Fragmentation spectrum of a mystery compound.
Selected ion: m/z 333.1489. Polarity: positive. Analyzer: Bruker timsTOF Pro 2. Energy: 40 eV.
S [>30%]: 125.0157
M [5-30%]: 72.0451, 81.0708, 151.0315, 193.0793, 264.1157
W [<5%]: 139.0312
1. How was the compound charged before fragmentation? [M+H]+
2. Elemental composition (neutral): C17H21ClN4O
3. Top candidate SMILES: O=C(CCn1cncn1)NCC1(c2cccc(Cl)c2)CCCC1
